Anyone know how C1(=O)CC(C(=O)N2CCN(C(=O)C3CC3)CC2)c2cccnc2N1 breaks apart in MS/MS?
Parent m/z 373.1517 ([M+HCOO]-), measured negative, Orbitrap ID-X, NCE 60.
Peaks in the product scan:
{"msms": [[41.9981,4,"CNO-"],[44.9977,100],[84.0449,30,"C4H6NO-"],[98.0606,3,"C5H8NO-"],[117.0454,2,"C7H5N2-"],[129.0453,7,"C8H5N2-"],[145.0402,16,"C8H5N2O-"],[147.0558,7,"C8H7N2O-"],[153.1027,8,"C8H13N2O-"],[158.0479,4,"C9H6N2O-"],[163.0507,2,"C8H7N2O2-"],[173.0714,11,"C10H9N2O-"]]}
